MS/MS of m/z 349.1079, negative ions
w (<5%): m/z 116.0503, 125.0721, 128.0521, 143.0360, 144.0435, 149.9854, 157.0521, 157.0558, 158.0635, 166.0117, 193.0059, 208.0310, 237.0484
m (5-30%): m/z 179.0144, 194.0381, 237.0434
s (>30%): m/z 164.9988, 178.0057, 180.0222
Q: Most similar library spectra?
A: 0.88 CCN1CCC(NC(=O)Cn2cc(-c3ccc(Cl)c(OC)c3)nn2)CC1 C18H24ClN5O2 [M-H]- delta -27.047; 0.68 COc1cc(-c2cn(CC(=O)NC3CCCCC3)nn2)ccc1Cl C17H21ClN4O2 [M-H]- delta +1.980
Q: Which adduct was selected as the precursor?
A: [M-H]-
Q: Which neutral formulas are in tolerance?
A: C17H14F4N4 (-0.8 ppm), C16H19ClN4O3 (+1.7 ppm), C22H16F2O2 (+9.5 ppm), C12H15FN10S (-9.7 ppm); 102 CHNOPSFCl formulas within 10 ppm
Q: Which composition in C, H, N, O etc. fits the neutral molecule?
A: C16H19ClN4O3
Q: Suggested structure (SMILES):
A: c1c(-c2cn(CC(=O)NC3CCOCC3)nn2)ccc(Cl)c1OC
Q: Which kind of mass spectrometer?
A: Bruker timsTOF Pro 2
Q: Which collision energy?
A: 40 eV
Q: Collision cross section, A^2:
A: 191.6
